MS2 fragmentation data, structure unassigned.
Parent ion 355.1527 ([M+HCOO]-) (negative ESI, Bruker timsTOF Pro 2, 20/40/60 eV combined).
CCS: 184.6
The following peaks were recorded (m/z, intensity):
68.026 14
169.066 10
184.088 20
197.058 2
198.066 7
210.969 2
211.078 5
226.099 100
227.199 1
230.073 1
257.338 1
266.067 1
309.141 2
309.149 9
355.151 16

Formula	C16H18N6O
Smiles	Cc1nc2ccccc2nc1N1CCC(O)(Cn2ccnn2)C1
